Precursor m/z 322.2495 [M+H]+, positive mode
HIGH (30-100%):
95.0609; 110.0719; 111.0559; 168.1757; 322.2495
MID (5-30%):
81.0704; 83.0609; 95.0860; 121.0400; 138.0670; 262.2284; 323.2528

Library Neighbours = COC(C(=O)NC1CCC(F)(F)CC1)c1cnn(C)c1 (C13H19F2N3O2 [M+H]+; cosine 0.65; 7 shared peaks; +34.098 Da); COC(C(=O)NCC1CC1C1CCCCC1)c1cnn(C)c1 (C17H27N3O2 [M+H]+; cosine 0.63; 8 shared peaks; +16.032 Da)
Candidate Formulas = C11H31N9S (-0.3 ppm), C18H31N3O2 (+1.9 ppm), C17H36ClNO2 (-3.8 ppm), C13H29F2N7 (-9.4 ppm); 10 CHNOPSFCl formulas within 10 ppm
Formula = C18H31N3O2
Fragments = 262.2284 C16H28N3+, 168.1757 C11H22N+, 111.0559 C5H7N2O+, 110.0719 C5H8N3+, 95.0609 C5H7N2+
Groups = amide; methoxy; pyrazole
Smiles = CCC(C)(C)C1CCC(NC(=O)C(OC)c2cnn(C)c2)CC1
Name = 2-methoxy-2-(1-methyl-1H-pyrazol-4-yl)-N-[4-(2-methylbutan-2-yl)cyclohexyl]acetamide
Instrument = Bruker timsTOF Pro 2
Collision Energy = 40 eV
Ccs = 196.4
